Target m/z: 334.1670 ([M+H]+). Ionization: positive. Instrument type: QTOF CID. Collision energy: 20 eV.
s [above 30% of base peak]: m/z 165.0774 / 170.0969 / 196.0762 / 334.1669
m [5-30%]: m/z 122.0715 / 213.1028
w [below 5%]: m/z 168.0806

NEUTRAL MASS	333.1590
FORMULA	C19H19N5O
SMILES	O=C(NC1CCCn2ncnc21)N(c1ccccc1)c1ccccc1
